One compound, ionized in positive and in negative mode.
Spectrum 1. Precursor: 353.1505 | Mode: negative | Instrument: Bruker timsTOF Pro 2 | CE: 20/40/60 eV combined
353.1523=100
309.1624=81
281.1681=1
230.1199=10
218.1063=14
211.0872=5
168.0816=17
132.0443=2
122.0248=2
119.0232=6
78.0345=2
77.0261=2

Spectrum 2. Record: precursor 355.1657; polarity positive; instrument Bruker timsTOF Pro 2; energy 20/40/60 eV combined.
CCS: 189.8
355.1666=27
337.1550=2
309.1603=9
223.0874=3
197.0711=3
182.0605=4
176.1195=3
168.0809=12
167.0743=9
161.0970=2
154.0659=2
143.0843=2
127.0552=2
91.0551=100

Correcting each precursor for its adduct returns 354.1578 from 353.1505 as [M-H]-; 354.1584 from 355.1657 as [M+H]+.
- Deduce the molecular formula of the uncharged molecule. C20H22N2O4
- Product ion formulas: from the [M-H]- precursor, 309.1624 C19H21N2O2-, 230.1199 C14H16NO2-, 218.1063 C12H14N2O2-, 211.0872 C13H11N2O-, 168.0816 C12H10N-
- Tentative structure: O=C(O)c1ccnc(C(=O)N(Cc2ccccc2)CC2CCOCC2)c1
- Which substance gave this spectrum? 2-{benzyl[(oxan-4-yl)methyl]carbamoyl}pyridine-4-carboxylic acid
